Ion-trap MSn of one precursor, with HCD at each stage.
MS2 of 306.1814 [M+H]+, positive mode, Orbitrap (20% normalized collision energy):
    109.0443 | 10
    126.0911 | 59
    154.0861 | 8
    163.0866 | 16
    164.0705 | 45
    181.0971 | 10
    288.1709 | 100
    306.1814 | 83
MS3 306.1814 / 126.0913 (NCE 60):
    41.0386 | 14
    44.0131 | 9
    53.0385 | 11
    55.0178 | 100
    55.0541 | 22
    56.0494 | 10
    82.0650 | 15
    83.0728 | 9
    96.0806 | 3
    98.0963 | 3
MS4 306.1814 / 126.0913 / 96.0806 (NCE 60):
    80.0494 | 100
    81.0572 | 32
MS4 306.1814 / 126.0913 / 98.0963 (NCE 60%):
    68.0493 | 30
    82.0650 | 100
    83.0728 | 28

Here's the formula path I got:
C16H24N3O3+, minus C9H12N2O2 gives C7H12NO+, minus CH2O gives C6H10N+
C16H24N3O3+, minus C9H12N2O2 gives C7H12NO+, minus CO gives C6H12N+
{"formula": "C16H23N3O3", "smiles": "CCOc1cccc(CC(=O)NC2CCC(=O)NC2(C)C)n1"}
